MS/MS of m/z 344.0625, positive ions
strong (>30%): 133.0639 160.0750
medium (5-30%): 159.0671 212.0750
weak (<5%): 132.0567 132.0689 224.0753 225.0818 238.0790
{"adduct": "[M+H]+", "formula": "C15H10FN5O2S", "fragments": "159.0671 C8H7N4+", "smiles": "N#Cc1c(F)cccc1S(=O)(=O)Nc1cccc(-c2nnc[nH]2)c1", "name": "2-cyano-3-fluoro-N-[3-(4H-1,2,4-triazol-3-yl)phenyl]benzene-1-sulfonamide", "instrument": "Bruker timsTOF Pro 2", "collision_energy": "40 eV"}
